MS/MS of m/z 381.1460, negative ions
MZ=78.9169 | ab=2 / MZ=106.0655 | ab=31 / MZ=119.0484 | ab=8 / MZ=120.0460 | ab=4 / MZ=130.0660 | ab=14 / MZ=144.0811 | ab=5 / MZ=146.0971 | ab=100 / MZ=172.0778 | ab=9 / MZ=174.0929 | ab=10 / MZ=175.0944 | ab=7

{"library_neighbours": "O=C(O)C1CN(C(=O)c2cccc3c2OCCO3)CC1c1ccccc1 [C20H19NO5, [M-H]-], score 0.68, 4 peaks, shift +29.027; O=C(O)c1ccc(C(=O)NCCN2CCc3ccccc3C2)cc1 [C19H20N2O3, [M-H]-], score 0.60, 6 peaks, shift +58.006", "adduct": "[M-H]-", "neutral_mass": "382.1529", "formula": "C21H22N2O5", "fragments": "146.0971 C10H12N-, 130.0660 C9H8N-, 106.0655 C7H8N-", "rdbe": "12", "groups": "carboxylic acid; amide; lactam; methoxy; benzene ring", "smiles": "COc1ccc(CNC(=O)C2CCN(c3ccc(C)cc3)C2=O)cc1C(=O)O", "instrument": "Bruker timsTOF Pro 2", "collision_energy": "60 eV", "ccs": "219.1"}
